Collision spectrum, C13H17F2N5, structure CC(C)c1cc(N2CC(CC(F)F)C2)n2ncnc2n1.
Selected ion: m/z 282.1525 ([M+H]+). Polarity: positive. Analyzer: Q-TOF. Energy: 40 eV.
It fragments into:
large, over 30%: [190.109 [C9H12N5+]]
medium, 5 to 30%: [175.086 [C8H9N5+] 282.153 [C13H18F2N5+] 266.122 [C12H14F2N5+] 174.078 [C8H8N5+]]
small, up to 5%: [267.129 [C12H15F2N5+] 148.087 148.075 [C7H8N4+]]
